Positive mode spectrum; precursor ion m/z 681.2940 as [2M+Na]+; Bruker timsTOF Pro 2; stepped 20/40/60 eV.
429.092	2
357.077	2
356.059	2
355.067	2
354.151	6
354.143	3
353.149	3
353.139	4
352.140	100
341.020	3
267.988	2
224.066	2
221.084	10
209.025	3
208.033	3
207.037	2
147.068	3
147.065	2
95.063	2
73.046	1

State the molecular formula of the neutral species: C13H23N5O3S
In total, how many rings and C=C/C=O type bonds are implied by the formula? 5
Tentative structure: CCc1nn(C)cc1NC(=O)N1CCN(S(=O)(=O)CC)CC1
Identify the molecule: 4-(ethanesulfonyl)-N-(3-ethyl-1-methyl-1H-pyrazol-4-yl)piperazine-1-carboxamide
